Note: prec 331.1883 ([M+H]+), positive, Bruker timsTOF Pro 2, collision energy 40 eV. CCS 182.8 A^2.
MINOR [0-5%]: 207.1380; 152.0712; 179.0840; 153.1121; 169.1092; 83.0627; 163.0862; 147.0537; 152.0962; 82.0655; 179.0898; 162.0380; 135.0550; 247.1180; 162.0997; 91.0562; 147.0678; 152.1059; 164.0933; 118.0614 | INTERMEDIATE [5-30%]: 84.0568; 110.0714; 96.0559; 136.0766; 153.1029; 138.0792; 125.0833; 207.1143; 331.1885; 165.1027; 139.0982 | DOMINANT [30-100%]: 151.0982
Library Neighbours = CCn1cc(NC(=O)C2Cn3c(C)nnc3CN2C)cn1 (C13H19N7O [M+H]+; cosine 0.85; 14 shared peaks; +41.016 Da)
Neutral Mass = 330.1804
Formula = C16H22N6O2
Fragments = 151.0982 C7H11N4+; 136.0766 C8H10NO+; 110.0714 C5H8N3+; 96.0559 C4H6N3+; 84.0568 C3H6N3+
Smiles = c12nnc(C)n1CC(C(=O)Nc1ccc(OC)nc1CC)N(C)C2
Name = N-(2-ethyl-6-methoxypyridin-3-yl)-3,7-dimethyl-5H,6H,7H,8H-[1,2,4]triazolo[4,3-a]pyrazine-6-carboxamide
